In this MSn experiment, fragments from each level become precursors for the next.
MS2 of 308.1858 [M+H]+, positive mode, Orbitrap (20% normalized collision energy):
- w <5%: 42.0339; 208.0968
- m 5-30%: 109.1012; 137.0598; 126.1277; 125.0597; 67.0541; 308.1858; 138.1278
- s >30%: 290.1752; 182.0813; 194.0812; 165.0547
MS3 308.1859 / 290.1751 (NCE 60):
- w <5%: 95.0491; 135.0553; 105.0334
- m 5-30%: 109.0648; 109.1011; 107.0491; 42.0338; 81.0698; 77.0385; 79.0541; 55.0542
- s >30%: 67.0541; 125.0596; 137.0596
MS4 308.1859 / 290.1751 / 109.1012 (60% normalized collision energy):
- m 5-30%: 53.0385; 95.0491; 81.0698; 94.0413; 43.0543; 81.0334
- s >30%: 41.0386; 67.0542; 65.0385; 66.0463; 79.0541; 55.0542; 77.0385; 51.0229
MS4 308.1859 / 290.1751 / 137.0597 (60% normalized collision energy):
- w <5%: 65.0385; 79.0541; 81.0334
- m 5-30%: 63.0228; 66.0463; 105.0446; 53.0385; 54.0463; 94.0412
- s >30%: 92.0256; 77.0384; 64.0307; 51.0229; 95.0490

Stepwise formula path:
C17H26NO4+, minus H2O gives C17H24NO3+, minus C9H11NO3 gives C8H13+
C17H26NO4+, minus H2O gives C17H24NO3+, minus C9H15NO gives C8H9O2+
What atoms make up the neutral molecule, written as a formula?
C17H25NO4
Putative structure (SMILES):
COc1cccc(OCC(=O)NCC(O)C2CCCCC2)c1
